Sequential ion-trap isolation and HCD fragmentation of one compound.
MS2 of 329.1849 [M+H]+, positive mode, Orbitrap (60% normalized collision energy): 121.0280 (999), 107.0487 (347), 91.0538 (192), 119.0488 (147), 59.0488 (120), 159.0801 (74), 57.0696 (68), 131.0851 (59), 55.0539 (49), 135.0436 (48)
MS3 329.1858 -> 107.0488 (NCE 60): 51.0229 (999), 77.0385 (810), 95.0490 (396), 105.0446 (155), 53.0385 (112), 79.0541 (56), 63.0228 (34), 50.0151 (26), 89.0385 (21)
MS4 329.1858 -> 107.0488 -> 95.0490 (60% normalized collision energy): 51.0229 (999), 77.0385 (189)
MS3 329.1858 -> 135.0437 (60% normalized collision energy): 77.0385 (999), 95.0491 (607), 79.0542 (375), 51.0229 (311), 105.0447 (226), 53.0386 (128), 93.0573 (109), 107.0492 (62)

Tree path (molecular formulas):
C19H25N2O3+ -(C12H18N2O2)-> C7H7O+ -(C)-> C6H7O+
C19H25N2O3+ -(C11H18N2O)-> C8H7O2+
1. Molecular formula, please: C19H24N2O3
2. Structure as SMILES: CCCCOc1ccccc1C(=O)Nc1onc2c1CC(C)CC2
